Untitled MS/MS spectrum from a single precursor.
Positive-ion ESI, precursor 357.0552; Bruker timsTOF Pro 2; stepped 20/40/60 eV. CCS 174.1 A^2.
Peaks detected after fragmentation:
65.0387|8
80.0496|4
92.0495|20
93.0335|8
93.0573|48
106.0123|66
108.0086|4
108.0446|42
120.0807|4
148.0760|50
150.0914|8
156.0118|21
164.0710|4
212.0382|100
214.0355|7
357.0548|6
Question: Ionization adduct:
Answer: [M+H]+
Question: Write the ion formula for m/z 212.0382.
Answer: C9H10NO3S+
Question: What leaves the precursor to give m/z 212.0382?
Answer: C3H6F3NS
Question: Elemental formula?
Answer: C12H15F3N2O3S2
Question: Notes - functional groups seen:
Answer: amide, sulfonamide, thioether, benzene ring, trifluoromethyl
Question: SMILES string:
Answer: CCC(=O)Nc1ccc(S(=O)(=O)NCCSC(F)(F)F)cc1
